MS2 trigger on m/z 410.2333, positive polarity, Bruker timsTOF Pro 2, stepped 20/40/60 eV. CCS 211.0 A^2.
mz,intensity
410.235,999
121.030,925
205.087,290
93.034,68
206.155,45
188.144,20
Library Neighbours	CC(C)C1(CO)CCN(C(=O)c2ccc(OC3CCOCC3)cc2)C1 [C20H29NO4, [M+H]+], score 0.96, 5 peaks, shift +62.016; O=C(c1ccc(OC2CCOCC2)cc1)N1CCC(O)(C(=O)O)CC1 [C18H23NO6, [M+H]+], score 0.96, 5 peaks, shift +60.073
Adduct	[M+H]+
Formula	C25H31NO4
Fragments	205.087 C12H13O3+, 121.030 C7H5O2+, 93.034 C6H5O+
Groups	amide; alcohol; benzene ring; piperidine
Smiles	C(=O)(c1ccc(OC2CCOCC2)cc1)N1CCC(CO)(Cc2ccccc2)CC1
